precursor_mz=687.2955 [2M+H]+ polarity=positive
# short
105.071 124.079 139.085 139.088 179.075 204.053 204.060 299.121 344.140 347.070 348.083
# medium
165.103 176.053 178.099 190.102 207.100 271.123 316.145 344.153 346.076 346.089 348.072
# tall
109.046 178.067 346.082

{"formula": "C17H18FN5O2", "groups": "amide; lactam; benzene ring; piperidine; aryl fluoride", "smiles": "O=C1NCC2C1CCCN2C(=O)c1cn(Cc2cccc(F)c2)nn1", "instrument": "Bruker timsTOF Pro 2", "collision_energy": "60 eV", "ccs": "249.1"}
